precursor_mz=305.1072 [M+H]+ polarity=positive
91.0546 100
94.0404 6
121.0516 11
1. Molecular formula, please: C14H16N4O2S
2. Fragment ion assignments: 94.0404 C4H4N3+, 91.0546 C7H7+
3. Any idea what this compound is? N-[4-cyano-1-(propan-2-yl)-1H-pyrazol-3-yl]-1-phenylmethanesulfonamide
4. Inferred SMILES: CC(C)n1cc(C#N)c(NS(=O)(=O)Cc2ccccc2)n1
5. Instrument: Bruker timsTOF Pro 2
6. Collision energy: 60 eV
7. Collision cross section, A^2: 165.1
